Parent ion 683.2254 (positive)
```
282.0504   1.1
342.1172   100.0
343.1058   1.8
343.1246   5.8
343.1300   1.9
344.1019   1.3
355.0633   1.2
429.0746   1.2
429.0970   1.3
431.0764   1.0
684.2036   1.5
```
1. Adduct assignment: [2M+H]+
2. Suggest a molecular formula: C14H14F3N5O2
3. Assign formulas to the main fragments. 342.1172 C14H15F3N5O2+
4. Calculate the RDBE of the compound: 9
5. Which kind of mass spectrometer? Bruker timsTOF Pro 2
6. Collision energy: 20 eV
7. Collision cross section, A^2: 241.6
